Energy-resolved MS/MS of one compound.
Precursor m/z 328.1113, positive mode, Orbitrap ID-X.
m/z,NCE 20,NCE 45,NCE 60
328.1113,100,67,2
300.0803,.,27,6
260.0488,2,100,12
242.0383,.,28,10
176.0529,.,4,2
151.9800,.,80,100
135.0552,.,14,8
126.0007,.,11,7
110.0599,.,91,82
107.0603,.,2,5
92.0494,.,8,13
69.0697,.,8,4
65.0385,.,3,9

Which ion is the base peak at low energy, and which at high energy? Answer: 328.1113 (C17H18N3O2S+) and 151.9800 (C6H2NO2S+), respectively.
Ion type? [M+H]+
Which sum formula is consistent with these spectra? C17H17N3O2S
Candidate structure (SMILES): O=c1c2sccc2n(CC2CCC2)c(=O)n1Cc1ccccn1
